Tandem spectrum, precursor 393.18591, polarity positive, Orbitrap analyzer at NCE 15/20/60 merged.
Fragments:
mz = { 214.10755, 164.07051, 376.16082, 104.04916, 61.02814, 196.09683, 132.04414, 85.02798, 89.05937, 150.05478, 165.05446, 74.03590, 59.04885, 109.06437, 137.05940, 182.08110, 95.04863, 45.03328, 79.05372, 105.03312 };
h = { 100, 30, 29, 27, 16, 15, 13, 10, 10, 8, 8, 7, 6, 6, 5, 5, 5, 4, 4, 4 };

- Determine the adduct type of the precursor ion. [M+NH4]+
- Neutral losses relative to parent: H3N (ammonia from the adduct) to 376.16082
- Which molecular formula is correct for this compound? C16H25NO9
- Identity: Simmondsin
- Structure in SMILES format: COC1C(OC)CC(OC2OC(CO)C(O)C(O)C2O)C(=CC#N)C1O
- Where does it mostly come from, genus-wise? Simmondsia
